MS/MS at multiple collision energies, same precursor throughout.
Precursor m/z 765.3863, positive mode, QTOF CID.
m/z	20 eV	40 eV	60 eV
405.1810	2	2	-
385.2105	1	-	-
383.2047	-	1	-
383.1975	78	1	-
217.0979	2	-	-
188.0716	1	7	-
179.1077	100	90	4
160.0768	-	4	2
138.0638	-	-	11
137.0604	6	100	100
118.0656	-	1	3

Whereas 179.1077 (C11H15O2+) is the most intense fragment under gentle conditions, 137.0604 (C8H9O2+) prevails under harsh ones.
{"adduct": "[2M+H]+", "formula": "C22H26N2O4", "smiles": "COc1cc(CNC(=O)C2Cc3ccccc3N2C(C)=O)ccc1OC(C)C"}
